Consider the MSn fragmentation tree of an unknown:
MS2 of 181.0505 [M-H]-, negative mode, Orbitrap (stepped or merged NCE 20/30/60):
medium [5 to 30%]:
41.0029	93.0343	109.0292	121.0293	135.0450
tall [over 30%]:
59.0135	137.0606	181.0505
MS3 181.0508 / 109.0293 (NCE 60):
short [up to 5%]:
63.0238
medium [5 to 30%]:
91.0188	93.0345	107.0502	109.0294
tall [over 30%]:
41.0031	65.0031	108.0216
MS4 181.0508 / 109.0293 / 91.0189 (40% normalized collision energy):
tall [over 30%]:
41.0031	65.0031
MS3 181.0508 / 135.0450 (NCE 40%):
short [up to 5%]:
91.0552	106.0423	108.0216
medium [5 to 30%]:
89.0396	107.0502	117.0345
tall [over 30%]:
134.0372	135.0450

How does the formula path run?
C9H9O4-, minus C3H4O2 gives C6H5O2-, minus H2O gives C6H3O-
C9H9O4-, minus CH2O2 gives C8H7O2-
Formula	C9H10O4
Class	Phenylpropanoic acids
Smiles	O=C(O)CCc1ccc(O)c(O)c1
Name	Dihydrocaffeic acid
